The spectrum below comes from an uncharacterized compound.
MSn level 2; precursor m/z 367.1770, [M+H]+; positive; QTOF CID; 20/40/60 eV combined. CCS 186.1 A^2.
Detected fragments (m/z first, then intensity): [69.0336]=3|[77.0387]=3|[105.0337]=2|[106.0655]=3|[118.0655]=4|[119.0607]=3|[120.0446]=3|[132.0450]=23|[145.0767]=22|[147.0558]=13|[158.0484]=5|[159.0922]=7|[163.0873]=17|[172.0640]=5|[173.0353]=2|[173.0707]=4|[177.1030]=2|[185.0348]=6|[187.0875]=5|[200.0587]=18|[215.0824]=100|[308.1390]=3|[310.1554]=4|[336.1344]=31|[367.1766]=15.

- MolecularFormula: C20H22N4O3
- Annotated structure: CNC(=O)c1ccccc1NCC(=O)N1c2ccccc2NC(=O)CC1C
